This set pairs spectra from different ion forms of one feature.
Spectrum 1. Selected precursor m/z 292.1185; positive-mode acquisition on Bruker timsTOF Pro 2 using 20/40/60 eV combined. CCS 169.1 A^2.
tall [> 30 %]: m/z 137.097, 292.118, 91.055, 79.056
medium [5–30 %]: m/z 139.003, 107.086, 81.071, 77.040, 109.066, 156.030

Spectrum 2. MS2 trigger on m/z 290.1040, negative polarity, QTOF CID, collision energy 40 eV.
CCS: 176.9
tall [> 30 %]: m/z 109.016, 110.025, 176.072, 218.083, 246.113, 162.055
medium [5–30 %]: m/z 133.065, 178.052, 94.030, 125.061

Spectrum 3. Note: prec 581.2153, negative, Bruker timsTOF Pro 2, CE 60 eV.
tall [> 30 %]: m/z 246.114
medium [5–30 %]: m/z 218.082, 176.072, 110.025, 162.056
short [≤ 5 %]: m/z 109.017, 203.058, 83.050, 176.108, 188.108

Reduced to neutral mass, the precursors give 291.1112 from 292.1185 as [M+H]+; 291.1113 from 290.1040 as [M-H]-; 291.1113 from 581.2153 as [2M-H]-.
- what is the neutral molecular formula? C15H17NO5
- Main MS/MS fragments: from the [M-H]- precursor, 246.113 C14H16NO3-, 218.083 C12H12NO3-, 176.072 C10H10NO2-, 162.055 C9H8NO2-, 110.025 C5H4NO2-
- Which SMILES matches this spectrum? O=C(O)c1ccc(C(=O)NC2C3CCOC3C23CCC3)o1
